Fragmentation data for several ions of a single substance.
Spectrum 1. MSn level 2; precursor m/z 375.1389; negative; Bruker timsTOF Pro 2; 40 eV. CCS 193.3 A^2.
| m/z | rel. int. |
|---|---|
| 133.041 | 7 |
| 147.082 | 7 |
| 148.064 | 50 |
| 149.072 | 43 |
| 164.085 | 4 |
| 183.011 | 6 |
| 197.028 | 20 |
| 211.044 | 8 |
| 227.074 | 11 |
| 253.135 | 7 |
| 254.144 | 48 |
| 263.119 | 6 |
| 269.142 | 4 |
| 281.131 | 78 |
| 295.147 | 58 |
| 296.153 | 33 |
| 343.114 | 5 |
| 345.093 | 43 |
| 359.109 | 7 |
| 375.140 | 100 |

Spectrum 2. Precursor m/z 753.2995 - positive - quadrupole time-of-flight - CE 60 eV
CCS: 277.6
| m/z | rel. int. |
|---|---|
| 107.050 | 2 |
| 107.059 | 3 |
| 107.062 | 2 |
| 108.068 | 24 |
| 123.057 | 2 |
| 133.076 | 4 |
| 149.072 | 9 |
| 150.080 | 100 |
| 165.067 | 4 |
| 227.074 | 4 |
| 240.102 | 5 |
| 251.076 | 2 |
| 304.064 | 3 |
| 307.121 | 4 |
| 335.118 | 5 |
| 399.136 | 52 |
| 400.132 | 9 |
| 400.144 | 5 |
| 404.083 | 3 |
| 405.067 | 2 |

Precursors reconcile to 376.1462 from 375.1389 as [M-H]-; 376.1461 from 753.2995 as [2M+H]+.
Q: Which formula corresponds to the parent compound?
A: C19H24N2O4S
Q: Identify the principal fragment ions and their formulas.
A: from the [2M+H]+ precursor, 227.074 C11H15O3S+; 150.080 C8H10N2O+; 149.072 C8H9N2O+; 133.076 C8H9N2+; 108.068 C6H8N2+
Q: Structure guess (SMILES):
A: COc1cc(C)c(C(C)C)cc1S(=O)(=O)Nc1ccc(NC(C)=O)cc1
